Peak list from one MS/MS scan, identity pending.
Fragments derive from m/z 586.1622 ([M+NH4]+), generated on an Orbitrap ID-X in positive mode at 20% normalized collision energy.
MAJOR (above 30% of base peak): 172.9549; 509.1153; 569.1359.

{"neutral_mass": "568.1280", "precursor_ion": "C28H30Cl2N5O5+", "fragments": "569.1359 C28H27Cl2N4O5+, 509.1153 C26H23Cl2N4O3+, 172.9549 C7H3Cl2O+", "neutral_losses": "H3N (ammonia from the adduct) to 569.1359", "formula": "C28H26Cl2N4O5", "rdbe": "17", "groups": "ester, amide, methoxy, aniline nitrogen, benzene ring, pyrimidine, aryl chloride", "smiles": "COC(=O)C(Cc1ccc(-n2c(=O)c3cc(N(C)C)ccc3n(C)c2=O)cc1)NC(=O)c1c(Cl)cccc1Cl", "name": "Carotegrast methyl"}
